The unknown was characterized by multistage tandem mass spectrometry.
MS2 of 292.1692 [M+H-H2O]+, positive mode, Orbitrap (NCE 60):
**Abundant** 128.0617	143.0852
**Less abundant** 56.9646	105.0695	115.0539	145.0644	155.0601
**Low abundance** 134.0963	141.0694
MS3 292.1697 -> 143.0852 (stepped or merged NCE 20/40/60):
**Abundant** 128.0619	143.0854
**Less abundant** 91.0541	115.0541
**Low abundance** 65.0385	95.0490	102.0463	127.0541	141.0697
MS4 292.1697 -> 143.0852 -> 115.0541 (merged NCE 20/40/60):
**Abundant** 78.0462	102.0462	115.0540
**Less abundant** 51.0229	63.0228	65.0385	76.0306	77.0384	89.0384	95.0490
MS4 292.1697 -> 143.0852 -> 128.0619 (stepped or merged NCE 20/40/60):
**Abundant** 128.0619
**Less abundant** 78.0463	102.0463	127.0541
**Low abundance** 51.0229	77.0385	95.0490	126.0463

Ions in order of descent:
C20H22NO+ -(C9H11NO)-> C11H11+ -(C2H4)-> C9H7+
C20H22NO+ -(C9H11NO)-> C11H11+ -(CH3)-> C10H8+
1. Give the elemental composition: C20H23NO2
2. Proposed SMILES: Cc1cccc(CC(=O)NCC2(O)CCc3ccccc3C2)c1
